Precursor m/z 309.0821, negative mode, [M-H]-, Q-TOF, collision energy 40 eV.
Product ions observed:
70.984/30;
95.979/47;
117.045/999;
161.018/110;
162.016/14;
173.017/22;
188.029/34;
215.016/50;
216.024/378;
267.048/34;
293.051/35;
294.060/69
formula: C16H14N4OS
smiles: O=C(Nc1c(SC)cnn1-c1ccccc1)c1cccnc1
